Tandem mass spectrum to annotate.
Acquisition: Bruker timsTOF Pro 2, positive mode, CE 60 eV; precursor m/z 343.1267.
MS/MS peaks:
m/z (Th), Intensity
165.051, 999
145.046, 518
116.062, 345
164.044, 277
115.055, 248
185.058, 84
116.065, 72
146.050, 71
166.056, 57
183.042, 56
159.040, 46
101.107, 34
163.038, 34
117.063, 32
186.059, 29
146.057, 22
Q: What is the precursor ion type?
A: [M+H]+
Q: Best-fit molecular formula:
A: C16H17F3N2O3
Q: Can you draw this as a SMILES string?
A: C1COC(C(N)=O)CN1C(=O)C1(c2cccc(C(F)(F)F)c2)CC1
